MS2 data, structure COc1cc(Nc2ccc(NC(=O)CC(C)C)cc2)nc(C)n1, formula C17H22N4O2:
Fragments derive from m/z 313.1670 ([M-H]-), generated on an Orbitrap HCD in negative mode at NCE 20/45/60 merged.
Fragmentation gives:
Dominant, > 30 %: m/z 313.167
Intermediate, 5–30 %: m/z 213.078, 214.085, 229.109, 241.073, 254.129, 256.108, 297.135
